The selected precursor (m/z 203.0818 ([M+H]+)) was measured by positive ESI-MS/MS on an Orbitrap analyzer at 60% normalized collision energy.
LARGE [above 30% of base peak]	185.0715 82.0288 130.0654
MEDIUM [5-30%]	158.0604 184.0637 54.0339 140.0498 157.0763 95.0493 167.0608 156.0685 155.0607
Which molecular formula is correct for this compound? C11H10N2O2. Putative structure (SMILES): O=c1c2ccccc2nc2n1CCC2O. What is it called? Vasicinone.
